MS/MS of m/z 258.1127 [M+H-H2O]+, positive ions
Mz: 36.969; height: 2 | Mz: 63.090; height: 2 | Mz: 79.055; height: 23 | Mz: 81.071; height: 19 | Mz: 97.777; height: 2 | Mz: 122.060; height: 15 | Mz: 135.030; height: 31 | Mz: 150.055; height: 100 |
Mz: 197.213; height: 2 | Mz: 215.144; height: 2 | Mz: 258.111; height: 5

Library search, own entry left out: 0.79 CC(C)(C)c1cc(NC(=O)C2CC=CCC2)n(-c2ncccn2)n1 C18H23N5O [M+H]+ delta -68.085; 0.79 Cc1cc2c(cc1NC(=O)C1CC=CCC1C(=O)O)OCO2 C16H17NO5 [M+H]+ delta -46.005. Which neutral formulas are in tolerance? C15H17NO4 (+0.8 ppm), C8H14FN7O3 (+6.4 ppm), C6H16F3N7S (+7.2 ppm), C13H14FN5O (-8.2 ppm); 18 CHNOPSFCl formulas within 10 ppm. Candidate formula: C15H17NO4. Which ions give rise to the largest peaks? 150.055 C8H8NO2+, 135.030 C7H5NO2+, 79.055 C6H7+. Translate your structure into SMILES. COc1cc(NC(=O)C2CC=CCC2)ccc1C(=O)O. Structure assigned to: 4-(cyclohex-3-ene-1-amido)-2-methoxybenzoic acid. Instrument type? Bruker timsTOF Pro 2. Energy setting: 20/40/60 eV combined. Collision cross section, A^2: 161.4.
